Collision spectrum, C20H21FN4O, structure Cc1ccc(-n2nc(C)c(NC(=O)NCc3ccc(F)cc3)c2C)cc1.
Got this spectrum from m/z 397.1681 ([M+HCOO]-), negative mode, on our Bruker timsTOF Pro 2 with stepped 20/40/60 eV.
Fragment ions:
351.1624/100
200.1208/39
150.0362/7
122.0398/4
144.0708/4
